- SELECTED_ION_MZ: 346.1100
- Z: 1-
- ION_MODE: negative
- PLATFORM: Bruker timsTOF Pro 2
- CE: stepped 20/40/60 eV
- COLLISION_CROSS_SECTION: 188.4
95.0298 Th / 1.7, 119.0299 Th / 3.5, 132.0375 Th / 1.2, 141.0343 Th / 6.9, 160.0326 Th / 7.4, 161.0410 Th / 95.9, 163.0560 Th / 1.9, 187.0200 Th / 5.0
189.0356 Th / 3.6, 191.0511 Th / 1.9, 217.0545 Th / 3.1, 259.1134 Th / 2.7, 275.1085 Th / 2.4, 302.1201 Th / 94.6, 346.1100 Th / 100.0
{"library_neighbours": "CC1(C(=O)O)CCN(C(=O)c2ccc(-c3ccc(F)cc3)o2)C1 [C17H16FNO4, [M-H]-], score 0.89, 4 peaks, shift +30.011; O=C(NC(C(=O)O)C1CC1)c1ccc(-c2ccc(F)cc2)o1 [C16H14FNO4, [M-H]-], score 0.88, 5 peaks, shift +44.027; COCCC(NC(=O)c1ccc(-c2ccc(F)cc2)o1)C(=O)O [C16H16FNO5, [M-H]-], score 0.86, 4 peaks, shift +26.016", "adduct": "[M-H]-", "formula": "C18H18FNO5", "precursor_ion": "C18H17FNO5-", "smiles": "O=C(NC(C(=O)O)C1CCCOC1)c1ccc(-c2ccc(F)cc2)o1"}
